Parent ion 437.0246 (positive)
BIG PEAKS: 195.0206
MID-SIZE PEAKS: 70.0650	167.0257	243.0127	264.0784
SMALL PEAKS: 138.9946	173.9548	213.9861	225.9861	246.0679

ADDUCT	[M+H]+
FORMULA	C19H18BrClN2O3
GROUPS	amide; ketone; benzene ring; pyridine; pyrrolidine; aryl chloride; aryl bromide
SMILES	O=C(CCC(=O)N1CCC(Oc2ccc(Br)cn2)C1)c1ccc(Cl)cc1
INSTRUMENT	Orbitrap ID-X
COLLISION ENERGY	NCE 30%
